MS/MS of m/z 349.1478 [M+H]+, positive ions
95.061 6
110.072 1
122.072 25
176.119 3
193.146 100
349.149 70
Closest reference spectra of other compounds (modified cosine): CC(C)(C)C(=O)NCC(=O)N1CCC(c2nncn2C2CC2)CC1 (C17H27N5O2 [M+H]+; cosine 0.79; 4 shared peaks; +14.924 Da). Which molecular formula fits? C17H18F2N4O2. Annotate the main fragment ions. 176.119 C10H14N3+; 122.072 C6H8N3+; 95.061 C5H7N2+. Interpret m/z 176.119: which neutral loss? C7H5F2NO2. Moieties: amide; phenol; benzene ring; piperidine; pyrimidine; aryl fluoride. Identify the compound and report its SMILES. Cc1cc(N2CCC(NC(=O)c3c(O)cc(F)cc3F)CC2)ncn1. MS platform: Bruker timsTOF Pro 2. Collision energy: stepped 20/40/60 eV. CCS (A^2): 185.6.
